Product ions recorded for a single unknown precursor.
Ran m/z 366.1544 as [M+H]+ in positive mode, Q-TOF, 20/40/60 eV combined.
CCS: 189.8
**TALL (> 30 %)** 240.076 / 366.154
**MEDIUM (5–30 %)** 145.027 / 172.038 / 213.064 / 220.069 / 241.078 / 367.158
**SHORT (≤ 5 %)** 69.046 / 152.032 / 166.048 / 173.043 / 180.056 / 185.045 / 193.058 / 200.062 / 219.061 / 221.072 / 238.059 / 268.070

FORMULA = C17H18F3N5O
SMILES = CCCCc1noc(CNc2cnn(-c3cccc(C(F)(F)F)c3)c2)n1
NAME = N-[(3-butyl-1,2,4-oxadiazol-5-yl)methyl]-1-[3-(trifluoromethyl)phenyl]-1H-pyrazol-4-amine
